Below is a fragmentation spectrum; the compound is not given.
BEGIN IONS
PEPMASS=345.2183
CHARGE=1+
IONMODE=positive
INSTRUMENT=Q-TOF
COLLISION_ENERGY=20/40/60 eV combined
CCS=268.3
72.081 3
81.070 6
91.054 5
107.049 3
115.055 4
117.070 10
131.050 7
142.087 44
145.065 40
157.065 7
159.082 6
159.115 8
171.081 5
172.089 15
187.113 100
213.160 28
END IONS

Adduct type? [M+H]+. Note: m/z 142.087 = C7H12NO2+. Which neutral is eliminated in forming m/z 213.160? C9H8O. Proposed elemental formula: C20H28N2O3. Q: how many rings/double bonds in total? 8. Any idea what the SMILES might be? Cc1c(C(NC(=O)N2CC(C)C(CO)C2)C(C)C)oc2ccccc12.
